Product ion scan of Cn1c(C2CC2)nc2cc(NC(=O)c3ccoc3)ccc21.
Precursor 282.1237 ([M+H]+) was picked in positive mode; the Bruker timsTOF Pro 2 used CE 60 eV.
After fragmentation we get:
95.014 48 C5H3O2+
145.075 40 C9H9N2+
146.073 18 C8H8N3+
147.070 20
171.082 13
172.088 100 C10H10N3+
198.067 13 C11H8N3O+
